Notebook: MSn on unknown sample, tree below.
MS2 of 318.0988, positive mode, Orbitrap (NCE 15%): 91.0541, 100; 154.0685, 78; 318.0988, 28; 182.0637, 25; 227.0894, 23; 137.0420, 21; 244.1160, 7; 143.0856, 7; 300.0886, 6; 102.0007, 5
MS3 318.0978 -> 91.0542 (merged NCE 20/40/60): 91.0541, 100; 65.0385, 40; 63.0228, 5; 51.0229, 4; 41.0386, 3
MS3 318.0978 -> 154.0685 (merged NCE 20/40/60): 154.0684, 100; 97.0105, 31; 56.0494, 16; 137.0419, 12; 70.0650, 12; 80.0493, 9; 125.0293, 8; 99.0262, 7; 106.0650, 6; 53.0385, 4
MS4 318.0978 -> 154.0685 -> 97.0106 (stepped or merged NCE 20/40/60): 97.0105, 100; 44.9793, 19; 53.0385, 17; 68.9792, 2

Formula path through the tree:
C17H20NOS2+ -(C10H13NOS2)-> C7H7+
C17H20NOS2+ -(C9H8OS)-> C8H12NS+ -(C3H7N)-> C5H5S+
1. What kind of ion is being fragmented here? [M+H]+
2. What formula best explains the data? C17H19NOS2
3. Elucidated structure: O=C(CSCc1ccccc1)NCC1(c2ccsc2)CC1
